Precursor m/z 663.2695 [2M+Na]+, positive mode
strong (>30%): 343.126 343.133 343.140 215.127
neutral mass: 320.1404
formula: C16H21ClN4O
groups: tertiary amine; benzene ring; pyrrolidine; aryl chloride
smiles: CCc1nnc(CN2CCC(Oc3ccccc3Cl)C2)n1C
instrument: Bruker timsTOF Pro 2
collision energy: 60 eV
ccs: 231.6
